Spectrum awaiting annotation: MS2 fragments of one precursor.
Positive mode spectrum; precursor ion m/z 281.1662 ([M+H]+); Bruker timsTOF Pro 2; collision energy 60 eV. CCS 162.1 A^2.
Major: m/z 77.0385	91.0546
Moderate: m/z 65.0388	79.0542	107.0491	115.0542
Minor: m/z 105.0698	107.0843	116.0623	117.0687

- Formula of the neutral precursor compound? C15H21FN2O2
- Which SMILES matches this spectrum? CCOc1ccccc1CN(C)C(=O)C1(F)CCNC1
